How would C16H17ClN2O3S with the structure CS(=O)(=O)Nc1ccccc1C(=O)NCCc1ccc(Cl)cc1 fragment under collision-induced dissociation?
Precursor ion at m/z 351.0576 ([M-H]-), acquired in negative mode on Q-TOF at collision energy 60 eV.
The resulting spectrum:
Big peaks [> 30 %]	117.0461 [C7H5N2-]
Mid-size peaks [5–30 %]	92.0508 [C6H6N-], 125.0159 [C7H6Cl-], 145.0406 [C8H5N2O-]
Small peaks [≤ 5 %]	91.0433 [C6H5N-], 135.0547 [C7H7N2O-]
